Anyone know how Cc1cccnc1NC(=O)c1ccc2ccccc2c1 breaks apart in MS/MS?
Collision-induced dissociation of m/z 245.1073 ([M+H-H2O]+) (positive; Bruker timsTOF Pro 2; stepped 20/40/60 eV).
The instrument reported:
strong (>30%): 92.0490 245.1079
medium (5-30%): 91.0552 93.0472
weak (<5%): 65.0370 90.0335
Collision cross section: 155.4
